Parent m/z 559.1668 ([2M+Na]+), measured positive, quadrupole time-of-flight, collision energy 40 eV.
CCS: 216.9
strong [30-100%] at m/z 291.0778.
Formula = C12H16N2O3S
